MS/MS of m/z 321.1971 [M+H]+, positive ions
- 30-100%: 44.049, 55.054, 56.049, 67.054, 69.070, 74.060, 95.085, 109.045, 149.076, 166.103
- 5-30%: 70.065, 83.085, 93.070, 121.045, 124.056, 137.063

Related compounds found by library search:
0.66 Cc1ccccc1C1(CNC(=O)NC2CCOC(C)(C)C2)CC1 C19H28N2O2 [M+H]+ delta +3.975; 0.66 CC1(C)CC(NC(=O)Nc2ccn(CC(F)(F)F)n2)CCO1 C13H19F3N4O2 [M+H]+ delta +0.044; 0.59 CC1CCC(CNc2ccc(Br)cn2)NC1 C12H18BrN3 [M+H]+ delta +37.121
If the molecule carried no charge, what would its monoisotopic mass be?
320.1900
Neutral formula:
C18H25FN2O2
What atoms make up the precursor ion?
C18H26FN2O2+
Any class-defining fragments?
109.045 = fluorobenzyl
Substructure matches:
urea, benzene ring, aryl fluoride
What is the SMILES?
CC1(C)CC(NC(=O)NCC2(c3ccc(F)cc3)CC2)CCO1
What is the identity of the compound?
1-(2,2-dimethyloxan-4-yl)-3-{[1-(4-fluorophenyl)cyclopropyl]methyl}urea
Instrument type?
Orbitrap ID-X
CE:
60% (normalized)
